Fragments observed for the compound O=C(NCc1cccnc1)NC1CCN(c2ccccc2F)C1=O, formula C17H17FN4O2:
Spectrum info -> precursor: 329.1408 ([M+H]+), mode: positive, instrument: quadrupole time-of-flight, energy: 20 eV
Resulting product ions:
124.057 / 14 [C7H7FN+]
135.056 / 34
195.093 / 100 [C10H12FN2O+]
221.073 / 3 [C11H10FN2O2+]
329.142 / 6 [C17H18FN4O2+]
